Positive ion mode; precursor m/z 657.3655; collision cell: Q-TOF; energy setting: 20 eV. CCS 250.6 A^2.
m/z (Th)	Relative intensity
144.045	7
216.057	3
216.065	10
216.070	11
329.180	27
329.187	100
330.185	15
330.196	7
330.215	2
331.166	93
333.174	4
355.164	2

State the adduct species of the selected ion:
[2M+H]+
Monoisotopic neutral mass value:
328.1787
Best-fit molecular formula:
C19H24N2O3
Structure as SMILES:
COc1cc2c(cc1OC)CCN(C(=O)c1ccc(C)n1C)CC2
